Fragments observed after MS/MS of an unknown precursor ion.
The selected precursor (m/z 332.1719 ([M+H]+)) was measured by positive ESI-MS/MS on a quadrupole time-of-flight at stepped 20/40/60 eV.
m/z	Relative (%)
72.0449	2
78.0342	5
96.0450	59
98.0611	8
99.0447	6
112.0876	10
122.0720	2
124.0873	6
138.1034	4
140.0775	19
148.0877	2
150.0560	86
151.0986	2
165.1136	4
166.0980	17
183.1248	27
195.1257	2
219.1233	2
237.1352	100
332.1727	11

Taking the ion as [M+H]+, the neutral mass is 332.1719 - 1.0073 = 331.1646 Da.
Exam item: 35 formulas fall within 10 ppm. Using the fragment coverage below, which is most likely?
C16H21N5O3 +0.6 ppm, 100%
C13H22FN5O4 -2.9 ppm, 99%
C13H25N5O3S -9.6 ppm, 99%
Note: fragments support C16H21N5O3 best. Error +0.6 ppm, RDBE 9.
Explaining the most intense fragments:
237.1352 C11H17N4O2+, loss of C5H5NO
183.1248 C8H15N4O+, loss of C8H7NO2
166.0980 C8H12N3O+, loss of C8H10N2O2
150.0560 C8H8NO2+, loss of C8H14N4O
112.0876 C5H10N3+, loss of C11H12N2O3
98.0611 C5H8NO+, loss of C11H14N4O2
96.0450 C5H6NO+, loss of C11H16N4O2
Annotated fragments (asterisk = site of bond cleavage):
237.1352 *CCC(=O)N1CCOC(c2nc(CC)n[nH]2)C1
183.1248 *N1CCOC(c2nc(CC)n[nH]2)C1
166.0980 *CCOC(C*)c1nc(CC)n[nH]1
150.0560 *C(=O)CCn1ccccc1=O
So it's O1CCN(C(=O)CCn2ccccc2=O)CC1c1nc(CC)n[nH]1, which fits C16H21N5O3.
